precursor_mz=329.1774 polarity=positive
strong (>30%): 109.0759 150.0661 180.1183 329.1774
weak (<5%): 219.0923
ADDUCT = [M+H]+
NEUTRAL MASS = 328.1699
FORMULA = C18H21FN4O
FRAGMENTS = 219.0923 C12H12FN2O+, 180.1183 C11H15FN+, 150.0661 C7H8N3O+, 109.0759 C6H9N2+
SMILES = c1cc(F)ccc1CC1CCN(C(=O)Nc2cnc(CC)nc2)C1
INSTRUMENT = Orbitrap ID-X
COLLISION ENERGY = NCE 20
